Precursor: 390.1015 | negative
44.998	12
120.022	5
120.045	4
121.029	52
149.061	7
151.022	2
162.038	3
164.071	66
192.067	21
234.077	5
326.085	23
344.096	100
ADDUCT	[M+HCOO]-
NEUTRAL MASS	345.1035
CANDIDATE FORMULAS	C18H19NO4S (-0.5 ppm), C9H18F6N3O2P (-2.3 ppm), C12H20N5O3PS (+2.5 ppm), C15H20FNO5S (-3.8 ppm), C10H19Cl2F2N7 (-4.1 ppm); 38 CHNOPSFCl formulas within 5 ppm
FORMULA	C18H19NO4S
PRECURSOR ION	C19H20NO6S-
SMILES	COC(=O)c1ccc(C(=O)NCC2(O)CCCc3sccc32)cc1
INSTRUMENT	Orbitrap ID-X, MSn scans merged into one pseudo-MS2
COLLISION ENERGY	merged NCE 15/20/40/60
